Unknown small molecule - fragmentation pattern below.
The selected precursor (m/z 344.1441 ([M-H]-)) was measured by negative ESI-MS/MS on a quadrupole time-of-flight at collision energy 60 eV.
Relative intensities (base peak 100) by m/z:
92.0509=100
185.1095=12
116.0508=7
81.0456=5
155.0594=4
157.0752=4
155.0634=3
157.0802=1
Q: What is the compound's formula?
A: C18H23N3O2S
Q: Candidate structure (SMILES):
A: c1(-n2ncc(C(=O)NCC3(O)CCSC3)c2CCC)ccccc1
